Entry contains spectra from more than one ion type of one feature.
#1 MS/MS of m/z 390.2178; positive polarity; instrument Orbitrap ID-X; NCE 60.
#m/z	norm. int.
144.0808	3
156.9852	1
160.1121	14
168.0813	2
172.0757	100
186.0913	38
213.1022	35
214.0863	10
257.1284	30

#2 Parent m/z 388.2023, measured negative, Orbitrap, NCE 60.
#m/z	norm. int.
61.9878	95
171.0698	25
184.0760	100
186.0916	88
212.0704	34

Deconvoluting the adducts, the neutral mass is 389.2105 from 390.2178 as [M+H]+; 389.2096 from 388.2023 as [M-H]-.
FORMULA	C24H27N3O2
FRAGMENTS	from the [M-H]- precursor, 212.0704 C13H10NO2-; 186.0916 C12H12NO-; 184.0760 C12H10NO-
SMILES	Cc1ccc2cc(CCC(=O)NCCN3CCc4ccccc4C3)c(=O)[nH]c2c1
NAME	3-(2-HYDROXY-7-METHYLQUINOLIN-3-YL)-N-[2-(1,2,3,4-TETRAHYDROISOQUINOLIN-2-YL)ETHYL]PROPANAMIDE
